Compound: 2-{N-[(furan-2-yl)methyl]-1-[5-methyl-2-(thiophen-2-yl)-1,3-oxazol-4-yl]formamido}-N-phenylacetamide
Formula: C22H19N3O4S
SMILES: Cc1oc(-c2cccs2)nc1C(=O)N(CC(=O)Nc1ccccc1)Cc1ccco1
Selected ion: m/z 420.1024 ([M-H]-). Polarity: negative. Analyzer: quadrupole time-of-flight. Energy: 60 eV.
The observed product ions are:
mz | 79.0189 | 82.9957 | 92.0507 | 94.9957 | 97.0288 | 109.0438 | 132.0478 | 135.0196 | 148.0214 | 172.0762 | 189.0687
I | 27 | 270 | 1000 | 29 | 29 | 62 | 39 | 32 | 25 | 223 | 22
ion | C5H3O- | C4H3S- | C6H6N- | - | - | - | - | - | C8H6NS- | - | -
